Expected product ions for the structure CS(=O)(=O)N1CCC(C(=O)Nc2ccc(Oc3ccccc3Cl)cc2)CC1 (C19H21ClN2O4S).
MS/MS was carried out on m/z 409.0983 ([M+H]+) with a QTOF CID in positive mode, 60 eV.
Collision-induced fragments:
dominant (above 30% of base peak):
84.082
intermediate (5-30%):
82.066 / 83.073 / 93.058 / 108.012 / 162.059
minor (below 5%):
78.986 / 108.045 / 112.077 / 219.045 / 220.053
